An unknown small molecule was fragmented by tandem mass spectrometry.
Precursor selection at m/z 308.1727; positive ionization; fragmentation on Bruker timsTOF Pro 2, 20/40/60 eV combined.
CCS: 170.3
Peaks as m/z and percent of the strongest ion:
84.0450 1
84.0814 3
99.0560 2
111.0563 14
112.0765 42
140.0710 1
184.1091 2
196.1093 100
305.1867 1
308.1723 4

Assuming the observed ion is [M+H]+, M is 308.1727 - 1.0073 = 307.1654 Da.
Mass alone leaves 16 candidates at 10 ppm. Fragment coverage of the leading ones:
C11H22FN5O4 -0.5 ppm, 99%
C12H26N3O4P -2.2 ppm, 99%
C13H26ClN3O3 -2.8 ppm, 89%
C14H21N5O3 +3.2 ppm, 99%
C9H22ClN9O +6.0 ppm, 99%
Candidate C14H21N5O3 preferred (+3.2 ppm, RDBE 7); candidates such as C11H22FN5O4 achieve the same coverage only with more heteroatom kinds.
Interpretation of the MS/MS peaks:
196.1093 C9H14N3O2+, loss of C5H8N2O
112.0765 C6H10NO+, loss of C8H12N4O2
111.0563 C5H7N2O+, loss of C9H15N3O2
Answer: C14H21N5O3, Cc1nnc(C2CN(Cc3noc(C(C)C)n3)CC(C)O2)o1
Mirror-image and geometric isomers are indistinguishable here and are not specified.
